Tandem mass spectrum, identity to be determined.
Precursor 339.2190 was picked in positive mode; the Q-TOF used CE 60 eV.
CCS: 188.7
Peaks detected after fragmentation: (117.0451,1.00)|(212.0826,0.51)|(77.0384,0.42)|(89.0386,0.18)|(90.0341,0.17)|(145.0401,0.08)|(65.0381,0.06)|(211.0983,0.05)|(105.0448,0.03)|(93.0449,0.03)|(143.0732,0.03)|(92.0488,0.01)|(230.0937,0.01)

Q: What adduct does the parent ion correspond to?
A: [M+H]+
Q: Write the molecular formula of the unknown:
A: C20H26N4O
Q: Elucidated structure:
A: CC1CC1CN(C(=O)c1nc(C2CC2)n(-c2ccccc2)n1)C(C)C
